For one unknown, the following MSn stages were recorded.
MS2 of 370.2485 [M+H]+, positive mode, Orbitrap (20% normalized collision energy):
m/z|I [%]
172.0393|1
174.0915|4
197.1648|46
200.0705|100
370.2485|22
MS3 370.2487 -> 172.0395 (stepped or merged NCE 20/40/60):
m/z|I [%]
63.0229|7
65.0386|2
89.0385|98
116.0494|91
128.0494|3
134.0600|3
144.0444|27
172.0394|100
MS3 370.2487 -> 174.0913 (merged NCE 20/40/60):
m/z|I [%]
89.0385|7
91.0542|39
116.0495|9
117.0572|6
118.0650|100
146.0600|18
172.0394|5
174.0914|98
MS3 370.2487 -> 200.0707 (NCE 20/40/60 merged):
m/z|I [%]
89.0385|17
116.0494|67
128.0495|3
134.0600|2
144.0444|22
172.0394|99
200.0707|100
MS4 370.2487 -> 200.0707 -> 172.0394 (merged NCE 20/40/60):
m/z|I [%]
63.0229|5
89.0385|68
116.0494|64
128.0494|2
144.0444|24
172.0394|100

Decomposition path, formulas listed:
C22H32N3O2+ -(C12H26N2)-> C10H6NO2+
C22H32N3O2+ -(C11H20N2O)-> C11H12NO+
C22H32N3O2+ -(C10H22N2)-> C12H10NO2+ -(C2H4)-> C10H6NO2+
formula: C22H31N3O2
class: Indoles and derivatives / Indolecarboxylic acids and derivatives
smiles: CCCCN1CCC(CNC(=O)c2c3n(c4ccccc24)CCCO3)CC1
name: Piboserod
